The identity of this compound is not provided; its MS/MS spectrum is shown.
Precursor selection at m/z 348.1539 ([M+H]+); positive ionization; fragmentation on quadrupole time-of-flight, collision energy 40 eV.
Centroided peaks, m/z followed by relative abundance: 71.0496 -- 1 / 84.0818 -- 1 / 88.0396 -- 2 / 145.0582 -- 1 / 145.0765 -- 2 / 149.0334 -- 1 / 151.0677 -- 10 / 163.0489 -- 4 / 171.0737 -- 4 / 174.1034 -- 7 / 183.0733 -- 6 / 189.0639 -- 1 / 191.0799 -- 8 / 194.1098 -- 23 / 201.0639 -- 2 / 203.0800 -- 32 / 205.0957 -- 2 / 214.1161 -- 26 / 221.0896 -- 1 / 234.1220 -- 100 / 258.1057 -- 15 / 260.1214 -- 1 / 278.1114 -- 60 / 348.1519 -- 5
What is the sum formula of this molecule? C15H20F3N3O3. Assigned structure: CN(CC1CCc2nc(C(F)(F)F)cn2C1)C(=O)OC1CCOC1.
